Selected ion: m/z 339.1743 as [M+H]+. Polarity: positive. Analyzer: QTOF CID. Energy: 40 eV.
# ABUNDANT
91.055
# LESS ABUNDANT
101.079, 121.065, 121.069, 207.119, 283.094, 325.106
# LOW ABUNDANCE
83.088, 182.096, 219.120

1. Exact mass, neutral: 338.1664
2. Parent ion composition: C17H27N2O3S+
3. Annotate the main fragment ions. 121.065 C8H9O+, 91.055 C7H7+
4. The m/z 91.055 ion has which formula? C7H7+
5. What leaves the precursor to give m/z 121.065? C9H18N2O2S
6. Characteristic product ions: 91.055 = benzyl/tropylium
7. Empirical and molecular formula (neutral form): C17H26N2O3S
8. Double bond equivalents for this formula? 6
9. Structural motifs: methoxy, sulfonamide, benzene ring
10. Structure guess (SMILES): N1(S(=O)(=O)N(Cc2ccccc2OC)C2CC2)CCCCCC1
